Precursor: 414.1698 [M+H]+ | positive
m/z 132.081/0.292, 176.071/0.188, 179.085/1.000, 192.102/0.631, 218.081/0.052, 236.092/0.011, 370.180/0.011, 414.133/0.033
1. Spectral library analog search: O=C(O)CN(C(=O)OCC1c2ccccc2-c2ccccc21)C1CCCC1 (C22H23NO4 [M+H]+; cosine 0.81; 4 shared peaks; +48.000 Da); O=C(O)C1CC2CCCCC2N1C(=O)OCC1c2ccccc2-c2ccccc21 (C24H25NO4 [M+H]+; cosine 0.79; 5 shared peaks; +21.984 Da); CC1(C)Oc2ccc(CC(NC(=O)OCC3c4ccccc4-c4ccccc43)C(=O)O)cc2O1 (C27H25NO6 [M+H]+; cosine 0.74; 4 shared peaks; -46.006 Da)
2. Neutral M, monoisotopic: 413.1627
3. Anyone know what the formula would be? C26H23NO4
4. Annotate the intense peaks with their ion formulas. 218.081 C12H12NO3+, 192.102 C11H14NO2+, 179.085 C14H11+, 176.071 C10H10NO2+, 132.081 C9H10N+
5. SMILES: O=C(O)CC1Cc2ccccc2CN1C(=O)OCC1c2ccccc2-c2ccccc21
6. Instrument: Orbitrap ID-X
7. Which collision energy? NCE 20%
